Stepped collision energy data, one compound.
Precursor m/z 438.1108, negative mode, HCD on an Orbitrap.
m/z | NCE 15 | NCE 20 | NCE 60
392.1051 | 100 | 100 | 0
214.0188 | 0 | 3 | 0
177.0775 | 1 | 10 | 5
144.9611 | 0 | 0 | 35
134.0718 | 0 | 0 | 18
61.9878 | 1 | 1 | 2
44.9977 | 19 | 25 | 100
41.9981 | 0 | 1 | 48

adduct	[M+HCOO]-
fragments	392.1051 C18H20Cl2N5O-, 144.9611 C6H3Cl2-, 134.0718 C7H8N3-, 41.9981 CNO-
formula	C18H21Cl2N5O
smiles	Cc1nc2n(n1)CC(NC(=O)N1CCCC1c1ccc(Cl)c(Cl)c1)CC2
